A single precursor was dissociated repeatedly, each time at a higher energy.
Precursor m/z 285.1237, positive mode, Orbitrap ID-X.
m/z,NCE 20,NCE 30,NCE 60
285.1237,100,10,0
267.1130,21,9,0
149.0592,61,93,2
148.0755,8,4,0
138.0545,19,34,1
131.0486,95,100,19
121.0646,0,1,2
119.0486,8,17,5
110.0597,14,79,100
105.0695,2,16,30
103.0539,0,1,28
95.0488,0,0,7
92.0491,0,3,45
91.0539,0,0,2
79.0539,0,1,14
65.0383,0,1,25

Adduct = [M+H]+
Fragments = 267.1130 C16H15N2O2+; 149.0592 C9H9O2+; 131.0486 C9H7O+; 119.0486 C8H7O+; 105.0695 C8H9+; 103.0539 C8H7+; 92.0491 C6H6N+; 79.0539 C6H7+
Formula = C16H16N2O3
Smiles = Cc1cccc(C(=O)NCCc2ccc(C(=O)O)cc2)n1
